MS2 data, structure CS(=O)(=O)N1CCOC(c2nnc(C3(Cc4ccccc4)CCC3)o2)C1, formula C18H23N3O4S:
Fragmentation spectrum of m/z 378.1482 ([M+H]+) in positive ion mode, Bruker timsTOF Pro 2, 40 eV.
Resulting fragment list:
ion 72.0445: 31 (C3H6NO+)
ion 84.0444: 94 (C4H6NO+)
ion 91.0547: 25 (C7H7+)
ion 129.0704: 14 (C10H9+)
ion 150.0226: 100 (C4H8NO3S+)
ion 155.0856: 33
ion 164.0380: 36 (C5H10NO3S+)
ion 170.0968: 20
ion 187.0871: 26 (C11H11N2O+)
ion 215.1190: 13 (C13H15N2O+)
ion 240.1133: 31 (C14H14N3O+)
ion 241.1238: 15
ion 253.1210: 12
ion 271.1310: 16
ion 350.1169: 39 (C16H20N3O4S+)
ion 378.1482: 29 (C18H24N3O4S+)
